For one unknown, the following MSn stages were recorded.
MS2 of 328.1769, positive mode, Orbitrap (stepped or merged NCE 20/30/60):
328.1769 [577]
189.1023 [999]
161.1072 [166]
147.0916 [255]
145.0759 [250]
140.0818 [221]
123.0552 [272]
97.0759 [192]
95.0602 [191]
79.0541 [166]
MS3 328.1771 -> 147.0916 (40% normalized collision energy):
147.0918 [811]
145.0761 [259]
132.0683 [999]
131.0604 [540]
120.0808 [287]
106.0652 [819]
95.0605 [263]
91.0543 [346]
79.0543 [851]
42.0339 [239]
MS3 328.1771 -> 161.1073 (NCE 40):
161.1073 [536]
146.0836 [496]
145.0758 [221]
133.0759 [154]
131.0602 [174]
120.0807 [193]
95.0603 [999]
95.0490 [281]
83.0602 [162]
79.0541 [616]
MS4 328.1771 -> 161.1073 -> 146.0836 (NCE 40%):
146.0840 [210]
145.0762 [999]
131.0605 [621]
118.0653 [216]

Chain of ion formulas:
C17H22N5O2+ -(C8H11N3O2)-> C9H11N2+
C17H22N5O2+ -(C7H9N3O2)-> C10H13N2+ -(CH3)-> C9H10N2+
{"adduct": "[M+H]+", "formula": "C17H21N5O2", "smiles": "C1CC2(c3ccnn3C)CC1C2C(=O)NCCc1cnc(=O)[nH]c1"}
